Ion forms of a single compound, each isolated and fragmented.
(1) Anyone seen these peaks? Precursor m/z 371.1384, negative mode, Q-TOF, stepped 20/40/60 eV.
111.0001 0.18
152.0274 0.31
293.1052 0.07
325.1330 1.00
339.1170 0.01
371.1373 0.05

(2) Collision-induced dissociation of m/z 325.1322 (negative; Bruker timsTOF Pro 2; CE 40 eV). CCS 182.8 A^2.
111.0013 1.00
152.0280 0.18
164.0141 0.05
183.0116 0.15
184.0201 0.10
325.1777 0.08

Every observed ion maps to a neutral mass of 326.1402 from 371.1384 as [M+HCOO]-, 326.1395 from 325.1322 as [M-H]-.
FORMULA	C16H23ClN2O3
FRAGMENTS	from the [M-H]- precursor, 152.0280 C8H7ClN-; 111.0013 C6H4Cl-
SMILES	COCC(NC(=O)NCC1CCOCC1)c1ccc(Cl)cc1
